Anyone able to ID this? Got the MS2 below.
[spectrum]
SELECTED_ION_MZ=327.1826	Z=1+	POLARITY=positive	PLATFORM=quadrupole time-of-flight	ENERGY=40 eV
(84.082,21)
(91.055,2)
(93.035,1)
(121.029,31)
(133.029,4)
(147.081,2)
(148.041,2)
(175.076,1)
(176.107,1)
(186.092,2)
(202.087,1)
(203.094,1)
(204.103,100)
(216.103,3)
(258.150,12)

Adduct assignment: [M+H]+
MONOISOTOPIC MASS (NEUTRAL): 326.1743
Any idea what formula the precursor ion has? C18H23N4O2+
Key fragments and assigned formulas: 258.150 C16H20NO2+; 204.103 C12H14NO2+; 133.029 C8H5O2+; 121.029 C7H5O2+; 84.082 C5H10N+
Calculated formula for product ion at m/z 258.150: C16H20NO2+
What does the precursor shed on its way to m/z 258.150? C2H3N3
Candidate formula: C18H22N4O2
What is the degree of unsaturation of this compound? 10
Substructure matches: amide; benzene ring; pyrrolidine
Proposed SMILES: O=C(c1ccccc1OCC1CC1)N1CCCC1Cn1cncn1
